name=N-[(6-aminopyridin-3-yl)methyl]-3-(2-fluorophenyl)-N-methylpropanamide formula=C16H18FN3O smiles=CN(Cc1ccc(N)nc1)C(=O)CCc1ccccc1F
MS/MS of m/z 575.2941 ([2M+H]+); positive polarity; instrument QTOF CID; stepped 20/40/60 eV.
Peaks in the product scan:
Abundant (> 30 %) | 288.151
Less abundant (5–30 %) | 107.060
Low abundance (≤ 5 %) | 164.087
Ion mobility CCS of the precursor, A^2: 226.7
